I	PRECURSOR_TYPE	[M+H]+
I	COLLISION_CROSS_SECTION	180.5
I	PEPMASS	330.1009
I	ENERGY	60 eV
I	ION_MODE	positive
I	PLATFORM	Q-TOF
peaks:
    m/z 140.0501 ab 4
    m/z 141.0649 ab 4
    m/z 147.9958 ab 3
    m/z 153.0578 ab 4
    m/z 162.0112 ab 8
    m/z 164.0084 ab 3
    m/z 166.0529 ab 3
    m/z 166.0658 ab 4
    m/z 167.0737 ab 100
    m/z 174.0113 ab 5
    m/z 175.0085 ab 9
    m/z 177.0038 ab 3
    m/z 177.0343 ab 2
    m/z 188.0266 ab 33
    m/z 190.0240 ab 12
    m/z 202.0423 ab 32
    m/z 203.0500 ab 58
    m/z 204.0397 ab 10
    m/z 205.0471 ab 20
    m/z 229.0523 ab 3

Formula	C17H16ClN3O2
Smiles	COCCc1noc(-c2cc(C3CC3)nc3ccc(Cl)cc23)n1
